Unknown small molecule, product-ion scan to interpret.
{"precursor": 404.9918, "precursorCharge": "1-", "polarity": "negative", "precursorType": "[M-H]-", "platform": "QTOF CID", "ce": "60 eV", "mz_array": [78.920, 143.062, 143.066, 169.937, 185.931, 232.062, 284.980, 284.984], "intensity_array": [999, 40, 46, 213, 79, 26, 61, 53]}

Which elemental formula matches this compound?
C17H15BrN2O3S
Which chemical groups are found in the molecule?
aniline nitrogen; sulfonamide; benzene ring; pyridine; aryl bromide
Predicted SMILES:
CCOc1cc(S(=O)(=O)Nc2cnc3ccccc3c2)ccc1Br
